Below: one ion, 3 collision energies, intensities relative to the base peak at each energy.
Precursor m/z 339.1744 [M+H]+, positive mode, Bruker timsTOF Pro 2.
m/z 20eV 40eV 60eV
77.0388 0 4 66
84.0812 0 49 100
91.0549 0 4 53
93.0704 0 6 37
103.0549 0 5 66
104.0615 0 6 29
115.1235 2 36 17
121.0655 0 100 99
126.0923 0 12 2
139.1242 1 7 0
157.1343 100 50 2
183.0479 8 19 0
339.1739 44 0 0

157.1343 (C8H17N2O+) rules the low-energy spectrum, and 84.0812 (C5H10N+) rules the high-energy one.
fragments	183.0479 C9H11O2S+, 157.1343 C8H17N2O+, 126.0923 C7H12NO+, 115.1235 C6H15N2+, 103.0549 C8H7+, 93.0704 C7H9+, 91.0549 C7H7+, 84.0812 C5H10N+
formula	C17H26N2O3S
name	1-[3-({[1-(4-methanesulfonylphenyl)ethyl](methyl)amino}methyl)pyrrolidin-1-yl]ethan-1-one
smiles	CC(=O)N1CCC(CN(C)C(C)c2ccc(S(C)(=O)=O)cc2)C1
